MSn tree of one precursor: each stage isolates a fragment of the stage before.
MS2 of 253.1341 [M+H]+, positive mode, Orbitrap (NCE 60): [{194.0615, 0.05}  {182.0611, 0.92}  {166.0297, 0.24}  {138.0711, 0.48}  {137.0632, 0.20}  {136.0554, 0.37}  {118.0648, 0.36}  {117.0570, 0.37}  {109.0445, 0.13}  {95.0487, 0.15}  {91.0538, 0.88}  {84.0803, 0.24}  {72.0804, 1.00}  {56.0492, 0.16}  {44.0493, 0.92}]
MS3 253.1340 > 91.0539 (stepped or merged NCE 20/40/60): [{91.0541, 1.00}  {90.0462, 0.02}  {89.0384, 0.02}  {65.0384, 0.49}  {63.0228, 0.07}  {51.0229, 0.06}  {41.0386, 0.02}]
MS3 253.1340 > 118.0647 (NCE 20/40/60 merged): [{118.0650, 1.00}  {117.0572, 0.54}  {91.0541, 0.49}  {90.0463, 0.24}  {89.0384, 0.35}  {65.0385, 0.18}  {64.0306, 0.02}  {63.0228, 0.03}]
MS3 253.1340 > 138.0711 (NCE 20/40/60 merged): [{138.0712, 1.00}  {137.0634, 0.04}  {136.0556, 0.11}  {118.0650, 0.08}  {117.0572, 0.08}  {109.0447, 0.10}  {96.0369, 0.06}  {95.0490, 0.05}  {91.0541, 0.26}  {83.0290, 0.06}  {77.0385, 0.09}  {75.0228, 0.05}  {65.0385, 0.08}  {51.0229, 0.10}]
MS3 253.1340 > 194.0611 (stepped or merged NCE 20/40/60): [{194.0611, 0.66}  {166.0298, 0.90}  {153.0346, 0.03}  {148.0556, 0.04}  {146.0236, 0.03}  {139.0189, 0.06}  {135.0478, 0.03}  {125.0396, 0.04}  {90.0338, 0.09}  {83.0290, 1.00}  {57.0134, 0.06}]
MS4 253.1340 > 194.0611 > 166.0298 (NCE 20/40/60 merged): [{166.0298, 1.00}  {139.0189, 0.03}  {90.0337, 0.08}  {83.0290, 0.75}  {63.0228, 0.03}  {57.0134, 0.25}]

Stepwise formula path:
C13H18FN2O2+ -(C5H10FNO2)-> C8H8N+
C13H18FN2O2+ -(C5H9NO2)-> C8H9FN+
C13H18FN2O2+ -(C3H9N)-> C10H9FNO2+ -(C2H4)-> C8H5FNO2+
What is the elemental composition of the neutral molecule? C13H17FN2O2
Which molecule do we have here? 4-(4-ethylpiperazin-1-yl)-3-fluorobenzoic acid
Tentative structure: CCN1CCN(c2ccc(C(=O)O)cc2F)CC1
